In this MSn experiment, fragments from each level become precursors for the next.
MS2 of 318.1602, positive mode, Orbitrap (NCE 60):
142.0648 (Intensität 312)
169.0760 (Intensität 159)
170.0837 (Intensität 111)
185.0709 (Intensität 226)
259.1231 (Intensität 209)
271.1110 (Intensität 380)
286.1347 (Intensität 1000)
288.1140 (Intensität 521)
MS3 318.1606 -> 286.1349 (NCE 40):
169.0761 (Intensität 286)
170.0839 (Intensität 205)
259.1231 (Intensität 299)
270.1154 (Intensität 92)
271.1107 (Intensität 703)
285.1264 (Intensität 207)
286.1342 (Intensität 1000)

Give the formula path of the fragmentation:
C20H20N3O+ -(CH4O)-> C19H16N3+
{"adduct": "[M+H]+", "formula": "C20H19N3O", "class": "Organoheterocyclic compounds > Pyrroles > Substituted pyrroles", "name": "Obatoclax", "smiles": "COc1cc(=C2C=c3ccccc3=N2)[nH]c1=Cc1[nH]c(C)cc1C"}
